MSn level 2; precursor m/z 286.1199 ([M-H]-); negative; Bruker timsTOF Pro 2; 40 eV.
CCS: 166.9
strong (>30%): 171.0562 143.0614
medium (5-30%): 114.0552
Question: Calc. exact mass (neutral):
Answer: 287.1270
Question: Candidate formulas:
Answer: C15H17N3O3 (+0.6 ppm), C13H19F2N3S (+1.4 ppm), C10H18ClN7O (+3.6 ppm), C14H22ClNO3 (-5.7 ppm), C7H22ClN7OS (-8.1 ppm); 29 CHNOPSFCl formulas within 10 ppm
Question: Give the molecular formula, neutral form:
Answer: C15H17N3O3
Question: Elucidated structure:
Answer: O=C(O)C1CCCN1C(=O)CCc1nc2ccccc2[nH]1
